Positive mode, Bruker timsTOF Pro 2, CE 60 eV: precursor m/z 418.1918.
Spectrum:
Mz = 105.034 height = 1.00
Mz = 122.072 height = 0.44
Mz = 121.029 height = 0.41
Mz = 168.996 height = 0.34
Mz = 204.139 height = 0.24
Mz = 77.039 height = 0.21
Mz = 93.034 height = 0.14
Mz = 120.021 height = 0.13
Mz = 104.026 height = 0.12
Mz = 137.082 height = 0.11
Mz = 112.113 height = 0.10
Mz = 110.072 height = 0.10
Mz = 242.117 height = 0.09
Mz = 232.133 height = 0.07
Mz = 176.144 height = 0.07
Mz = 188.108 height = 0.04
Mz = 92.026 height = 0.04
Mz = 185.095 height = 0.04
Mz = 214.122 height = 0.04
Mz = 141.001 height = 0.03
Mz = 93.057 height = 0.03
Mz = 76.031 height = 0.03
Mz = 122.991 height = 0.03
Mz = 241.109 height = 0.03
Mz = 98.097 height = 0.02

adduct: [M+H]+
neutral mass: 417.1835
fragments: 168.996 C7H5O3S+, 137.082 C6H9N4+, 122.072 C6H8N3+, 120.021 C5H2N3O+, 112.113 C7H14N+, 110.072 C5H8N3+, 105.034 C7H5O+, 77.039 C6H5+
formula: C20H27N5O3S
rdbe: 10
smiles: CC1CC(C)CN(S(=O)(=O)c2cccc(C(=O)NCc3nnc4n3CCC4)c2)C1
